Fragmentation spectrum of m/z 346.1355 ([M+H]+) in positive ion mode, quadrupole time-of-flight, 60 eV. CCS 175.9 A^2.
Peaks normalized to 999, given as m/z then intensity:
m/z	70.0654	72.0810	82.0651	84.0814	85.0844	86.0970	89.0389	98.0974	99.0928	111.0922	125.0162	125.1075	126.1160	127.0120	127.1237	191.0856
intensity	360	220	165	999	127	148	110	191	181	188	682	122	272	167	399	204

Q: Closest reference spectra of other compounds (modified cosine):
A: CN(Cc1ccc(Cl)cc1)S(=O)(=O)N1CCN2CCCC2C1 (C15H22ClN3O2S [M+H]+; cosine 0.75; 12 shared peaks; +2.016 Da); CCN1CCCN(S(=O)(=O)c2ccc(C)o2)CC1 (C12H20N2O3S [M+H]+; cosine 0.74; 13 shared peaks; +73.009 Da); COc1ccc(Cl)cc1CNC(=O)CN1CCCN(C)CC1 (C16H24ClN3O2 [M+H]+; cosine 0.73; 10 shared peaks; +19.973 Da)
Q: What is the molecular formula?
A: C15H24ClN3O2S
Q: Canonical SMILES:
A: CCN1CCCN(S(=O)(=O)N(C)Cc2ccc(Cl)cc2)CC1
